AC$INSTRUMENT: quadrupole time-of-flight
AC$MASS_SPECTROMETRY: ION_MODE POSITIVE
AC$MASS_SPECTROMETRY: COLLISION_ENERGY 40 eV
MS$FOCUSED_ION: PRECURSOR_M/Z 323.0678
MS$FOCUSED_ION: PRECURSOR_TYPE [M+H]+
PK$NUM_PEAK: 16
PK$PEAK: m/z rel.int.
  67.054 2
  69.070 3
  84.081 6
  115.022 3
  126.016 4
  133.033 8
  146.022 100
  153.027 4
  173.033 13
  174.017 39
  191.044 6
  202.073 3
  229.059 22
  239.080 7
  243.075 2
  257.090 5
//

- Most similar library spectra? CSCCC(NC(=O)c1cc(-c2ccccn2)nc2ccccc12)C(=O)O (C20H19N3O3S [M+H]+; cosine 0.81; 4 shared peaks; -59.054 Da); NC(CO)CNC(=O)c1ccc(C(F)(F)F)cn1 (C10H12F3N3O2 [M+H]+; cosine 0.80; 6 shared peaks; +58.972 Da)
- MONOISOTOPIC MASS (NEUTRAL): 322.0599
- Formula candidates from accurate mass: C12H13F3N2O3S (+1.9 ppm), C12H11ClN6O3 (+7.5 ppm), C7H20ClN4O4PS (-8.1 ppm); 95 CHNOPSFCl formulas within 10 ppm
- Which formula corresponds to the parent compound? C12H13F3N2O3S
- Label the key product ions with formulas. 229.059 C10H8F3N2O+, 174.017 C7H3F3NO+, 146.022 C6H3F3N+
- SMILES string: CC1C(NC(=O)c2cccc(C(F)(F)F)n2)CCS1(=O)=O
